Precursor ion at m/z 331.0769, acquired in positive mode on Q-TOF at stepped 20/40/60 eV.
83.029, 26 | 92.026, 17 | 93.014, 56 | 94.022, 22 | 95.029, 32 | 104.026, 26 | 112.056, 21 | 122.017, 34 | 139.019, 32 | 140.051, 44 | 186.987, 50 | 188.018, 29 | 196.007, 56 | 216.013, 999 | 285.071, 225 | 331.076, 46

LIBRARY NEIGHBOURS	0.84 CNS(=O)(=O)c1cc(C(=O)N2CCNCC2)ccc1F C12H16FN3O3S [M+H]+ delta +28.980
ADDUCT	[M+H]+
CANDIDATE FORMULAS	C18H16Cl2N2 (+1.7 ppm), C12H20ClFO5S (-2.4 ppm), C9H14F3N4O4P (-2.6 ppm), C13H15FN2O5S (+3.2 ppm), C12H23ClO4S2 (-9.1 ppm); 95 CHNOPSFCl formulas within 10 ppm
FORMULA	C13H15FN2O5S
FRAGMENTS	285.071 C12H14FN2O3S+, 216.013 C8H7FNO3S+, 186.987 C7H4FO3S+, 122.017 C7H3FO+, 95.029 C6H4F+, 93.014 C6H2F+
RDBE	7
SMILES	CNS(=O)(=O)c1cc(C(=O)N2CCCC2C(=O)O)ccc1F
